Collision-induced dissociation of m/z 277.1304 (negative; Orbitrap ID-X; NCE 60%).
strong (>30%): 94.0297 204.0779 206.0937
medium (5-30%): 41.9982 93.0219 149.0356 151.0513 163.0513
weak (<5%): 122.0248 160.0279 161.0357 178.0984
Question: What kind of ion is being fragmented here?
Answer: [M-H]-
Question: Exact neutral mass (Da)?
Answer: 278.1379
Question: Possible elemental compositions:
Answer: C11H20F2N4S (0.0 ppm), C13H18N4O3 (-0.8 ppm), C13H26O2S2 (+0.9 ppm), C8H19ClN8O (+2.3 ppm), C8H18F4N4O2 (+3.9 ppm); 7 CHNOPSFCl formulas within 5 ppm
Question: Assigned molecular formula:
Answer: C13H18N4O3
Question: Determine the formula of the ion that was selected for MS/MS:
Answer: C13H17N4O3-
Question: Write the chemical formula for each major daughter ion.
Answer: 206.0937 C10H12N3O2-, 204.0779 C10H10N3O2-, 163.0513 C8H7N2O2-, 149.0356 C7H5N2O2-, 94.0297 C5H4NO-
Question: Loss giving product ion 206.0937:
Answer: C3H5NO
Question: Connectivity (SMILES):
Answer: CCNC(=O)N1CCN(C(=O)c2cncc(O)c2)CC1
